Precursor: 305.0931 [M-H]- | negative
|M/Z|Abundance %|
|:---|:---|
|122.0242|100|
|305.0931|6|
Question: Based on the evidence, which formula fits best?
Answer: C18H14N2O3
Question: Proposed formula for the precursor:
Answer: C18H13N2O3-
Question: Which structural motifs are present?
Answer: ester, amide, benzene ring, pyridine
Question: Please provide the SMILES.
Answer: c1c(NC(=O)COC(=O)c2cccnc2)ccc2ccccc12
Question: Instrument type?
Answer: Orbitrap ID-X
Question: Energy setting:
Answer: NCE 20
